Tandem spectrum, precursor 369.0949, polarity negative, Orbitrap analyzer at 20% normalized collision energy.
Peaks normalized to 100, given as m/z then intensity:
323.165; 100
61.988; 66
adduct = [M+Cl]-
candidate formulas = C18H20ClFN2O (+2.0 ppm), C13H25F3O2S2 (+2.1 ppm), C14H22O9 (-2.6 ppm), C8H18ClF3N8O (+3.2 ppm), C18H23ClN2S (-4.6 ppm); 33 CHNOPSFCl formulas within 5 ppm
formula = C18H20ClFN2O
rdbe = 9
